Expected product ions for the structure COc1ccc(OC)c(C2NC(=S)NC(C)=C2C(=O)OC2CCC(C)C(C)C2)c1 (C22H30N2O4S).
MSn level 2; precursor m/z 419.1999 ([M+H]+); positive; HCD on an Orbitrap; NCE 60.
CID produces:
MAJOR (above 30% of base peak): 69.0698 [C5H9+]	171.0224 [C6H7N2O2S+]	173.0837 [C11H11NO+]	176.0470	191.0703	204.1022 [C12H14NO2+]	215.0706 [C13H11O3+]	232.0972 [C13H14NO3+]	233.0811 [C13H13O4+]
MODERATE (5-30%): 71.9901 [C2H2NS+]	84.0443 [C4H6NO+]	137.0597 [C8H9O2+]	166.0863 [C9H12NO2+]	172.0758	174.0677 [C11H10O2+]	189.0913 [C12H13O2+]
